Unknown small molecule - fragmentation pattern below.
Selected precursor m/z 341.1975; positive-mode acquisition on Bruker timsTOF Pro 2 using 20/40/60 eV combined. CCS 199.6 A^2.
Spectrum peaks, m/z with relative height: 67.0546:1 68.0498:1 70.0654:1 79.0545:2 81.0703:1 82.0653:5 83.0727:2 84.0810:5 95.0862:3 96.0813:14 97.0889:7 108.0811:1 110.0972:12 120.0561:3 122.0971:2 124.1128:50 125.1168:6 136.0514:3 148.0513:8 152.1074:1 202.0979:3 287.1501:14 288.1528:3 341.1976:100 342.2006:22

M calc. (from [M+H]+): 341.1975 - 1.0073 = 340.1902 Da
Accurate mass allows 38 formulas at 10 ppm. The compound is C19H24N4O2 (+0.9 ppm, 10 rings plus double bonds).
Diagnostic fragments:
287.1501 C15H19N4O2+, loss of C4H6
148.0513 C7H6N3O+, loss of C12H19NO
124.1128 C8H14N+, loss of C11H11N3O2
110.0972 C7H12N+, loss of C12H13N3O2
96.0813 C6H10N+, loss of C13H15N3O2
Product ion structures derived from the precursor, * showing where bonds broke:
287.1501 *Oc1ccc(-c2noc(C34CCCN(CCC3)C4)n2)cn1
148.0513 *c1ccc(-c2noc(*)n2)cn1
124.1128 *C12CCCN(CCC1)C2
What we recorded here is 5-{3-[6-(cyclopropylmethoxy)pyridin-3-yl]-1,2,4-oxadiazol-5-yl}-1-azabicyclo[3.3.1]nonane, with formula C19H24N4O2 and SMILES c1cc(OCC2CC2)ncc1-c1noc(C23CCCN(CCC2)C3)n1.
